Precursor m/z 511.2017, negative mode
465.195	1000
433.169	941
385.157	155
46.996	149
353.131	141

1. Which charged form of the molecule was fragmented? [M+HCOO]-
2. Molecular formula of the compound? C25H30N4O3S
3. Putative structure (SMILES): c1(-c2ccccc2C)cc(CNCc2cnc[nH]2)ccc1C(=O)NC(CCSC)C(=O)OC
4. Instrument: Orbitrap ID-X
5. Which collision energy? stepped or merged NCE 15/20/60
